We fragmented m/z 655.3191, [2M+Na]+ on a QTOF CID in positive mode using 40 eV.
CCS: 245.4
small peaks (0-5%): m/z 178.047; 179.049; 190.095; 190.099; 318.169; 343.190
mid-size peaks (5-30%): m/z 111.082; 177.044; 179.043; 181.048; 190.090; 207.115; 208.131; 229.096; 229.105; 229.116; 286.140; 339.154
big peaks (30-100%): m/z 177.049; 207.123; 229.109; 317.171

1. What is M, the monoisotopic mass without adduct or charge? 316.1648
2. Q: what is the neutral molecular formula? C15H20N6O2
3. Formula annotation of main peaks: 229.109 C12H13N4O+, 207.123 C10H15N4O+, 181.048 C8H6N4Na+
4. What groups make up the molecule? amide; tertiary amine; piperidine; pyrazole
5. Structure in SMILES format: NC(=O)c1cc(C2CCCN(Cc3noc(C4CC4)n3)C2)n[nH]1
